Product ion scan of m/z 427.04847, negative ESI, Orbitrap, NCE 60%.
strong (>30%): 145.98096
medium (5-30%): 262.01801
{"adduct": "[M+Cl]-", "neutral_mass": "392.0800", "candidate_formulas": "C14H24ClF2O4PS (+0.3 ppm), C11H23Cl2N4O5P (+1.9 ppm), C16H14ClFN6O3 (-2.4 ppm); 100 CHNOPSFCl formulas within 5 ppm", "formula": "C16H14ClFN6O3", "fragments": "145.98096 C5H2ClFNO-", "class": "Azoles / Tetrazoles", "smiles": "NC(CC(=O)O)Cn1nnc(-c2ccc(Oc3ncc(Cl)cc3F)cc2)n1"}
